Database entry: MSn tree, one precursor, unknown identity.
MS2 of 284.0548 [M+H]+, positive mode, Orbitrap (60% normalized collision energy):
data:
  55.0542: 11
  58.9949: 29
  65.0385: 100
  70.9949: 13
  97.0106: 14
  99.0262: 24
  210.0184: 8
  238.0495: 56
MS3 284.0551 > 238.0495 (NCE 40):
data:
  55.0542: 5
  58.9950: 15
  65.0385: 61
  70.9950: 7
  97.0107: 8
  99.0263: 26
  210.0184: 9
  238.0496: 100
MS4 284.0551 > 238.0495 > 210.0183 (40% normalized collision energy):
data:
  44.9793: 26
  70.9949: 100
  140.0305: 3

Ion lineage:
C13H12F2NO2S+ -(CH2O2)-> C12H10F2NS+ -(C2H4)-> C10H6F2NS+
{"formula": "C13H11F2NO2S", "name": "2-[2-(2,5-difluorophenyl)-1,3-thiazol-4-yl]-2-methylpropanoic acid", "smiles": "CC(C)(C(=O)O)c1csc(-c2cc(F)ccc2F)n1"}
